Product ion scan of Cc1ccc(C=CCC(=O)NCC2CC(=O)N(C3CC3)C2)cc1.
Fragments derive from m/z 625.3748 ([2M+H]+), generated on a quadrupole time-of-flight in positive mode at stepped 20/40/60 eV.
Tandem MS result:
# Peak m/z	abundance	annotation
72.0809	16	C4H10N+
131.0860	19	C10H11+
138.0917	14	C8H12NO+
155.1182	32	C8H15N2O+
159.0808	7	C11H11O+
188.1072	3	C12H14NO+
295.1806	7	C19H23N2O+
313.1915	100	C19H25N2O2+
Collision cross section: 250.3
